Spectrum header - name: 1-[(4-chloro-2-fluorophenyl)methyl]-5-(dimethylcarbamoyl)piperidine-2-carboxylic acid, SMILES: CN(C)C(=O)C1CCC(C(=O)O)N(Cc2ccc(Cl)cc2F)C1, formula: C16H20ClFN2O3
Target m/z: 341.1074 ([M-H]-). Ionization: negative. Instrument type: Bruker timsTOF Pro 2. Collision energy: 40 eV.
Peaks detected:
major, over 30%: 108.046, 128.992, 140.004, 143.007, 248.049, 293.107
moderate, 5 to 30%: 108.985, 141.011, 153.104, 166.988, 181.096
minor, up to 5%: 194.037
